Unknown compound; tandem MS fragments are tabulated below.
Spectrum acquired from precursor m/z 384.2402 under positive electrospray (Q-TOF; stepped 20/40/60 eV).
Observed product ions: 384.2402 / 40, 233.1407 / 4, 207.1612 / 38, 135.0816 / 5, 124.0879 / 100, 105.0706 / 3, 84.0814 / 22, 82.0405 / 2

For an [M+H]+ ion, the uncharged species has mass 384.2402 - 1.0073 = 383.2329 Da.
Of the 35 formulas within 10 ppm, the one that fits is C21H29N5O2 (+2.1 ppm, RDBE 10).
Major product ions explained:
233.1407 C12H17N4O+, loss of C9H13NO
207.1612 C11H19N4+, loss of C10H11NO2
135.0816 C9H11O+, loss of C12H19N5O
124.0879 C6H10N3+, loss of C15H20N2O2
105.0706 C8H9+, loss of C13H21N5O2
84.0814 C5H10N+, loss of C16H20N4O2; tetrahydropyridinium (piperidine type)
Bond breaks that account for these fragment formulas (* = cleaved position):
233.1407 *C(=O)N1CCCCC1c1nnc2n1CCCC2
207.1612 *N1CCCCC1c1nnc2n1CCCC2
135.0816 *Cc1ccc(C)cc1OC
124.0879 *c1nnc2n1CCCC2
Our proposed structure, COc1cc(C)ccc1CNC(=O)N1CCCCC1c1nnc2n1CCCC2, matches the formula C21H29N5O2.
